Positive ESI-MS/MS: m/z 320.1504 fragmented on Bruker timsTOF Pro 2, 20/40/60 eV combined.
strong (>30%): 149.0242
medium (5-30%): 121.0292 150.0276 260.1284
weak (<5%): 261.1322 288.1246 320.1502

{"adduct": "[M+H]+", "formula": "C17H21NO5", "fragments": "260.1284 C15H18NO3+; 149.0242 C8H5O3+; 121.0292 C7H5O2+", "rdbe": "8", "smiles": "COC(=O)C1(NC(=O)c2ccc3c(c2)OCO3)CCC(C)CC1"}
